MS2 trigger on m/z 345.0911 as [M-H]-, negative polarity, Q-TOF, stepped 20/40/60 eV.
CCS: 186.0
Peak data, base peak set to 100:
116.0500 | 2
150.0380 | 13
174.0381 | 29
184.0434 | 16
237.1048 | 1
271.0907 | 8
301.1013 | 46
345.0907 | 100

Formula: C17H18N2O4S
Substance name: 4-[2-(2-methylphenyl)-1,3-thiazole-4-amido]oxane-4-carboxylic acid
Assigned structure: Cc1ccccc1-c1nc(C(=O)NC2(C(=O)O)CCOCC2)cs1
